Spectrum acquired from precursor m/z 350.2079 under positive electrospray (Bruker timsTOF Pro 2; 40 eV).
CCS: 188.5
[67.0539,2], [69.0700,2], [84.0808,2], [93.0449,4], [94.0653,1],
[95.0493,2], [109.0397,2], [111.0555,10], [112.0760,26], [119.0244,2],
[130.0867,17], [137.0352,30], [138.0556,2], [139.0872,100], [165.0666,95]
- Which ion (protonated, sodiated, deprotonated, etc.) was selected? [M+H]+
- Composition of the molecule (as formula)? C18H27N3O4
- Annotate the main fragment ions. 165.0666 C8H9N2O2+, 139.0872 C7H11N2O+, 137.0352 C6H5N2O2+, 130.0867 C6H12NO2+, 112.0760 C6H10NO+, 111.0555 C5H7N2O+, 93.0449 C5H5N2+
- How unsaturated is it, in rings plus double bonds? 7
- Substructure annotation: ester; urea; pyridine
- Elucidated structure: CCn1cccc(NC(=O)NC2CCCC2C(=O)OC(C)(C)C)c1=O
